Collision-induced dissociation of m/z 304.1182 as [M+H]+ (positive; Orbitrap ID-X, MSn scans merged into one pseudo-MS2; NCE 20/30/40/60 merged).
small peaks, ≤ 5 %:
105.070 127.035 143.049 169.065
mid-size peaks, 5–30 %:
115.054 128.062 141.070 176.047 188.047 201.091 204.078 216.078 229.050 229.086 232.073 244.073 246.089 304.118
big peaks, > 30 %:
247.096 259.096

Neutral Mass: 303.1107
Precursor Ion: C16H18NO5+
Fragments: 259.096 C15H15O4+; 247.096 C14H15O4+; 244.073 C14H12O4+
Neutral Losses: CH3NO (formamide (or NH3 + CO)) to 259.096
Formula: C16H17NO5
Rdbe: 9
Groups: amide, methoxy, benzene ring
Smiles: C1CCc2c(c3ccc(OC)c(OCC(N)=O)c3oc2=O)C1
